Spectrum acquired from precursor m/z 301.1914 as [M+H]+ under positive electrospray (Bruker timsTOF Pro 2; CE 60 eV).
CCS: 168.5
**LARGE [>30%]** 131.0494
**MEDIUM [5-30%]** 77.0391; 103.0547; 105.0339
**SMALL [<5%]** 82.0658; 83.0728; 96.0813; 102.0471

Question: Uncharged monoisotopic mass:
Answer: 300.1838
Question: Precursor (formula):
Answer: C18H25N2O2+
Question: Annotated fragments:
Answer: 131.0494 C9H7O+, 103.0547 C8H7+, 83.0728 C5H9N+, 77.0391 C6H5+
Question: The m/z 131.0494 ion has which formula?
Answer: C9H7O+
Question: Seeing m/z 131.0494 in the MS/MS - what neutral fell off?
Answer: C9H18N2O
Question: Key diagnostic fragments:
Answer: 77.0391 = phenyl
Question: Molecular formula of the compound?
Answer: C18H24N2O2
Question: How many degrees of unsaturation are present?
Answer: 8
Question: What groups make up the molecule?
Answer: secondary amine; tertiary amine; benzene ring; piperidine; furan
Question: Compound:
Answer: N-[(1-benzofuran-2-yl)methyl]-1-(oxolan-3-yl)piperidin-4-amine
Question: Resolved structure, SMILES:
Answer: c1ccc2oc(CNC3CCN(C4CCOC4)CC3)cc2c1
